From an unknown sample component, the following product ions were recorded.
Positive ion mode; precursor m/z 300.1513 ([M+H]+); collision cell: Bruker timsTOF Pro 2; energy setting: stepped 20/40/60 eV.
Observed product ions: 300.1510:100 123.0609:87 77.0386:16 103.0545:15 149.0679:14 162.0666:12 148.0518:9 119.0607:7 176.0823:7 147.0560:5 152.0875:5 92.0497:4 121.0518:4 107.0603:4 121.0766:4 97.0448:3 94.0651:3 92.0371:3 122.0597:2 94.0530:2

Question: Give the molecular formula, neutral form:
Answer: C17H18FN3O
Question: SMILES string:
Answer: Cc1cc(F)ccc1CN(C)C(=O)c1cncnc1C1CC1
